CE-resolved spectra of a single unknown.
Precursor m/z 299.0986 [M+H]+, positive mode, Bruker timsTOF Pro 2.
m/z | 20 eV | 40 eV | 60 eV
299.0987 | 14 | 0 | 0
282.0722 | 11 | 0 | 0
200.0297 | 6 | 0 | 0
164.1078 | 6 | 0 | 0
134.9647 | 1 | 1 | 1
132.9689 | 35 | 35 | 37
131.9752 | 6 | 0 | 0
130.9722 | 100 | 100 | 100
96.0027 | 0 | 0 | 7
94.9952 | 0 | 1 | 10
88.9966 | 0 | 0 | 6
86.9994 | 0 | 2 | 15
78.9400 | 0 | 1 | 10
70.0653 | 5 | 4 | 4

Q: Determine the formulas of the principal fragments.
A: 282.0722 C14H17ClNOS+, 130.9722 C5H4ClS+, 94.9952 C5H3S+
Q: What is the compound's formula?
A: C14H19ClN2OS
Q: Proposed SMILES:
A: C1CC(N)(CC(=O)N(CC=C)Cc2ccc(Cl)s2)C1
